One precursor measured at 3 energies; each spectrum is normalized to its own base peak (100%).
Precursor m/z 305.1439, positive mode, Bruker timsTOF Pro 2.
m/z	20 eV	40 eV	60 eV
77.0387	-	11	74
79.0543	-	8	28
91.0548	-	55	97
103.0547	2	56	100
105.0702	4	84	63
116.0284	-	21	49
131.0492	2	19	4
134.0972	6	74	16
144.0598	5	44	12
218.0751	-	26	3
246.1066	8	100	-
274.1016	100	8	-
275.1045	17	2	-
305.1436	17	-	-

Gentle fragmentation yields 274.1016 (C14H16N3OS+) as the main ion, while stronger fragmentation makes 103.0547 (C8H7+) the main ion.
Ion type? [M+H]+
State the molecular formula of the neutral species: C15H20N4OS
2D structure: CCn1c(C)nnc1SC(Cc1ccccc1)C(=O)NC
Exam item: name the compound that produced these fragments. 2-[(4-ethyl-5-methyl-4H-1,2,4-triazol-3-yl)sulfanyl]-N-methyl-3-phenylpropanamide
